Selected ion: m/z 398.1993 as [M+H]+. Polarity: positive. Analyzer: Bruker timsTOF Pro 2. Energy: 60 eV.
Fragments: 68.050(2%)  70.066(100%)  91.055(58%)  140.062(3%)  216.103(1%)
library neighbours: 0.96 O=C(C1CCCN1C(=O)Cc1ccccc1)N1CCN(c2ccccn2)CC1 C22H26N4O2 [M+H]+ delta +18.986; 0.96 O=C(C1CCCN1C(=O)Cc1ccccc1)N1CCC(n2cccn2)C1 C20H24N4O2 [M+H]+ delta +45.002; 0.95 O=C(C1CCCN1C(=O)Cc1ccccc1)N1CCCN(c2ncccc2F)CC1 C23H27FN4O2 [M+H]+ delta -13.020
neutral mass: 397.1914
formula: C21H24FN5O2
fragments: 91.055 C7H7+, 70.066 C4H8N+
diagnostic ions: 91.055 = benzyl/tropylium; 70.066 = pyrrolinium (proline/pyrrolidine immonium)
smiles: O=C(C1CCCN1C(=O)Cc1ccccc1)N1CCN(c2ncc(F)cn2)CC1
